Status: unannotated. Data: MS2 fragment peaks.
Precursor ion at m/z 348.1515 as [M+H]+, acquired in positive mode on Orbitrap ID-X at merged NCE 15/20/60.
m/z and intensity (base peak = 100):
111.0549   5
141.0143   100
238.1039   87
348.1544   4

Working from [M+H]+: M = 348.1515 - 1.0073 = 347.1442 Da.
34 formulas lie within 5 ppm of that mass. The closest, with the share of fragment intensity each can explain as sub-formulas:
C12H21N5O7 +0.4 ppm, 100%
C18H19F2N3O2 -0.9 ppm, 100%
C13H25N5O2S2 -2.1 ppm, 100%
In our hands C18H19F2N3O2 and C12H21N5O7 covered the product ions equally; we went with C18H19F2N3O2 (-0.9 ppm, RDBE 10).
Given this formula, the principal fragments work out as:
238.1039 C13H14F2NO+, loss of C5H6N2O
141.0143 C7H3F2O+, loss of C11H17N3O
111.0549 C5H7N2O+, loss of C13H13F2NO
Fragment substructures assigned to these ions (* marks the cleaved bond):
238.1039 *CC1CCN(C(=O)c2ccc(F)cc2F)CC1
141.0143 *C(=O)c1ccc(F)cc1F
111.0549 *Oc1ccc(C)nn1
Confirmed: Cc1ccc(OCC2CCN(C(=O)c3ccc(F)cc3F)CC2)nn1 (C18H19F2N3O2).
